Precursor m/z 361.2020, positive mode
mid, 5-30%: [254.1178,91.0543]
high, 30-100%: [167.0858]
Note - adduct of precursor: [M+H]+
Possible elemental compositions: C18H29FO6 (-0.3 ppm), C22H24N4O (-0.8 ppm), C12H30F2N6S2 (+1.6 ppm), C12H30FN4O5P (+2.6 ppm), C15H30F2O7 (-3.4 ppm); 25 CHNOPSFCl formulas within 5 ppm
Best-fit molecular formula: C22H24N4O
Label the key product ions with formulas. 167.0858 C13H11+; 91.0543 C7H7+
Class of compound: Diphenylmethanes
Candidate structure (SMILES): O=C(NCCc1cnc[nH]1)C1CN(C(c2ccccc2)c2ccccc2)C1
Instrument: Orbitrap ID-X
Collision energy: NCE 30
